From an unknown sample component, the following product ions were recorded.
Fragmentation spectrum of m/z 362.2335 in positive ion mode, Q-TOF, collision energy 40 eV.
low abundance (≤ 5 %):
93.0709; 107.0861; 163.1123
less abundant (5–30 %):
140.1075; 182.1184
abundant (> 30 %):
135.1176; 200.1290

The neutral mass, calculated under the [M+H]+ assumption, is 362.2335 - 1.0073 = 361.2262 Da.
Within 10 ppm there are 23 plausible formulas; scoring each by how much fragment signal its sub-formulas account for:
C18H32FNO5 -0.6 ppm, 99%
C14H31N7O2S +0.6 ppm, 99%
C21H31NO4 +2.5 ppm, 99%
C15H32N5O3P +5.4 ppm, 100%
C14H28FN7O3 +6.8 ppm, 100%
Parsimony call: C21H31NO4 (+2.5 ppm, RDBE 7) beats C15H32N5O3P, which covers the fragments equally but needs more heteroatom kinds.
So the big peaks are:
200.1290 C10H18NO3+, loss of C11H14O
182.1184 C10H16NO2+, loss of C11H16O2
140.1075 C8H14NO+, loss of C13H18O3
135.1176 C10H15+, loss of C11H17NO4
The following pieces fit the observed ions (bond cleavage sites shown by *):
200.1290 *N1C(C)CCC2OC(C(=O)OC)CC21
140.1075 *C1CC2C(CCC(C)N2*)O1
135.1176 *C1C2CC3CC(C2)CC1C3
The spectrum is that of methyl 4-(adamantane-2-carbonyl)-5-methyl-octahydrofuro[3,2-b]pyridine-2-carboxylate, C21H31NO4, SMILES C1C2CC3CC(C2)C(C(=O)N2C(C)CCC4OC(C(=O)OC)CC42)C1C3.
